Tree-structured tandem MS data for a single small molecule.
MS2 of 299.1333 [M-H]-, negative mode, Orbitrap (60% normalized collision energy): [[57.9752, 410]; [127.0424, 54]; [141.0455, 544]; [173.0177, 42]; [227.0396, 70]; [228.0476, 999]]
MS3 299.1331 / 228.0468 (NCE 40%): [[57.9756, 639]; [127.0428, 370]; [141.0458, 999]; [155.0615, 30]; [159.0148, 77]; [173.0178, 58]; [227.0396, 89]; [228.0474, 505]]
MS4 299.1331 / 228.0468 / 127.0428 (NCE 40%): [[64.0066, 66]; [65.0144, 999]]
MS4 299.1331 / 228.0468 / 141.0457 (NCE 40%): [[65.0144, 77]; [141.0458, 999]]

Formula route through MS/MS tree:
C16H19N4S-, minus C5H11 gives C11H8N4S-
FORMULA	C16H20N4S
SMILES	c1(-c2c[nH]c3ccccc23)nnc(SCCC(C)C)n1C
